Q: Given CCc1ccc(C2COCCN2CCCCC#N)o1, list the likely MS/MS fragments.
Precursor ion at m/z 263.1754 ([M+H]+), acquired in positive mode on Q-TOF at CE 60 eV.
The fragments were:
Intense (> 30 %): 125.1071 / 108.0573 / 97.0763 / 84.0692 / 82.0644 / 79.0540 / 77.0380 / 70.0530. Moderate (5–30 %): 109.0652 / 107.0497 / 98.0841 / 95.0483 / 94.0636 / 91.0533 / 84.0809 / 83.0604 / 82.0530 / 81.0572 / 80.0496 / 67.0552.
CCS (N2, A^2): 160.4
